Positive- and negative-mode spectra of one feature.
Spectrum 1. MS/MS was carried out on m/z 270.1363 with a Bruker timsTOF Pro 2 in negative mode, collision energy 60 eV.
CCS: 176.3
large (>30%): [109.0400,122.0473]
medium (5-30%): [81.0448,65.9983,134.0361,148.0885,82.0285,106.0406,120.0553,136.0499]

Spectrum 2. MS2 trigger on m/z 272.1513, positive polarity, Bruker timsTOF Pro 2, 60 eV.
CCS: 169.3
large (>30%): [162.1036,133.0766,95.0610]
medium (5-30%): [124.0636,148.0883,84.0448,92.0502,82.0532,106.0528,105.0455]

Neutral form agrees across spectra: 271.1436 from 270.1363 as [M-H]-, 271.1440 from 272.1513 as [M+H]+.
- Formula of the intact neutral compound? C14H17N5O
- Give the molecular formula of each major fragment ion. from the [M-H]- precursor, 148.0885 C8H10N3-, 120.0553 C6H6N3-, 109.0400 C5H5N2O-, 106.0406 C5H4N3-, 81.0448 C4H5N2-
- Canonical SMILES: Cc1cc(NCc2nc(C)cc(=O)[nH]2)nc(C2CC2)n1
- Which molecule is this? 2-{[(2-cyclopropyl-6-methylpyrimidin-4-yl)amino]methyl}-6-methyl-3,4-dihydropyrimidin-4-one
